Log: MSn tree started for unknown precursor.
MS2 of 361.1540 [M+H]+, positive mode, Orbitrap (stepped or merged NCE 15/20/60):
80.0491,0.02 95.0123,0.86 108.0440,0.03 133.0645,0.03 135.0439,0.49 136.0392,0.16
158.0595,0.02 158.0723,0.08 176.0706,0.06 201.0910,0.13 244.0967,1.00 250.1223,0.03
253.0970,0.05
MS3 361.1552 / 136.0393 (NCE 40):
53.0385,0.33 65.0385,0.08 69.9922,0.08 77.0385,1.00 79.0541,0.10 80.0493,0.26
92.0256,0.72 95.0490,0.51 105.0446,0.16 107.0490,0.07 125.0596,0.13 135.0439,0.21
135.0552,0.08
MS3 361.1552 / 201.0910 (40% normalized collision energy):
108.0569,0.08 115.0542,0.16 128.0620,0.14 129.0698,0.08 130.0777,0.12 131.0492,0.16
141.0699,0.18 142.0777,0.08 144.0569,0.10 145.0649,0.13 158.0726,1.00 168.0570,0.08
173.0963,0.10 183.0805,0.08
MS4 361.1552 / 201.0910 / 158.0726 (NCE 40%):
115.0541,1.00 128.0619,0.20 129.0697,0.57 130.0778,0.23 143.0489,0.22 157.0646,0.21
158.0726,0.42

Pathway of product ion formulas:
C22H21N2O3+, minus C15H15NO gives C7H6NO2+
Formula: C22H20N2O3
Smiles: COc1ccc(C(CNC(=O)c2ccco2)c2c[nH]c3ccccc23)cc1
